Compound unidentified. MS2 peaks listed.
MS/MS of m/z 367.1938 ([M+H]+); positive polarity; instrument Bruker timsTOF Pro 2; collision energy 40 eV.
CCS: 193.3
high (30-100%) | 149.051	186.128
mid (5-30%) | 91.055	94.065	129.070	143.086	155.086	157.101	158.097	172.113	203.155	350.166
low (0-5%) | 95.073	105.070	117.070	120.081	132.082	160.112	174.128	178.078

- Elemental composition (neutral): C21H23FN4O
- Resolved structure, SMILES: NCC1(c2ccccc2)CCN(Cc2nc(-c3ccc(F)cc3)no2)CC1
- Known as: 1-(1-{[3-(4-fluorophenyl)-1,2,4-oxadiazol-5-yl]methyl}-4-phenylpiperidin-4-yl)methanamine
